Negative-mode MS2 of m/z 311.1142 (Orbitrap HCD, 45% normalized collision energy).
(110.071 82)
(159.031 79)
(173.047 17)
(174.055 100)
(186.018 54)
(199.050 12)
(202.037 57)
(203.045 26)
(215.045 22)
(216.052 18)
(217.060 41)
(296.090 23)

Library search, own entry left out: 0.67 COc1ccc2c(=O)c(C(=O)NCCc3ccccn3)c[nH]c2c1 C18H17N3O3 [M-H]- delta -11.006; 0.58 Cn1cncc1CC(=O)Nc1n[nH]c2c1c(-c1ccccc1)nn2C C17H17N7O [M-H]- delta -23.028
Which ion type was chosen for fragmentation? [M-H]-
Top-ranked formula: C16H16N4O3
Detected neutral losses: CH3 (a methyl radical) to 296.090
DBE: 11
Which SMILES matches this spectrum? COc1ccc2c(=O)c(C(=O)NCCc3cnc[nH]3)c[nH]c2c1
